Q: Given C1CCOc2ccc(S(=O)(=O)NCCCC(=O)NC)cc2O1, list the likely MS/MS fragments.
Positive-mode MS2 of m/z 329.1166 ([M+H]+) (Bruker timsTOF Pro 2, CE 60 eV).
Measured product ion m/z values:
# M/Z | I(rel) | label
77.040 | 18 | C6H5+
79.019 | 6 | C5H3O+
82.067 | 5 | C5H8N+
91.055 | 14 | C7H7+
99.093 | 11 | C5H11N2+
100.077 | 34 | C5H10NO+
107.014 | 100 | C6H3O2+
149.060 | 8 | C9H9O2+
